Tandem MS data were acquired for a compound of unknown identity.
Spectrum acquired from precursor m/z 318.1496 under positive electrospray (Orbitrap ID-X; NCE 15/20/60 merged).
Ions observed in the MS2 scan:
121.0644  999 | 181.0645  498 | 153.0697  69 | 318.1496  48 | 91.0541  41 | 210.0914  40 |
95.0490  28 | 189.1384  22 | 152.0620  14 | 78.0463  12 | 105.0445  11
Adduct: [M+H]+
Formula: C21H19NO2
Smiles: COc1ccc(CNC(=O)c2ccccc2-c2ccccc2)cc1
Name: N-(4-methoxybenzyl)[1,1'-biphenyl]-2-carboxamide
